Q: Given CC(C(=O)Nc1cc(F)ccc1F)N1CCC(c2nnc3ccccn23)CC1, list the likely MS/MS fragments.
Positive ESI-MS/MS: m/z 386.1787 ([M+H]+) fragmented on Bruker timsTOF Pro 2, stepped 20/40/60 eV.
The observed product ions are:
229.145 100
386.179 80 = C20H22F2N5O+
110.097 69 = C7H12N+
186.103 12
172.088 8
160.088 3
108.081 2 = C7H10N+
Ion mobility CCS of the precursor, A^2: 192.4
